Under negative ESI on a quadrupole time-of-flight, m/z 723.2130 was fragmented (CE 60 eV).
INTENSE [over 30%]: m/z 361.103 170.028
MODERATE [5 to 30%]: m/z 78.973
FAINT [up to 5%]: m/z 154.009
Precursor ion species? [2M-H]-
What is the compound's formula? C18H19FN2O3S
Major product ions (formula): 361.103 C18H18FN2O3S-; 170.028 C7H8NO2S-; 78.973 HNO2S-
Index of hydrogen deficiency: 10
Detected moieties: amide; sulfonamide; benzene ring; aryl fluoride
Title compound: N-[(1R)-7-fluoro-1,2,3,4-tetrahydronaphthalen-1-yl]-2-(4-sulfamoylphenyl)acetamide
Give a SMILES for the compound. NS(=O)(=O)c1ccc(CC(=O)NC2CCCc3ccc(F)cc32)cc1
